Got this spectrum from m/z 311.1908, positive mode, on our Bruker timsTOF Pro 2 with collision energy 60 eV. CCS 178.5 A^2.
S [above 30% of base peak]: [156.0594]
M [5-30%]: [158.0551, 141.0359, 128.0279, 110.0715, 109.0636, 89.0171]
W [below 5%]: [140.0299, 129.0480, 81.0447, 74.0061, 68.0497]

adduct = [M+H]+
formula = C15H26N4OS
smiles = CSc1nnc(CCCNC(=O)C2CCC2)n1CC(C)C
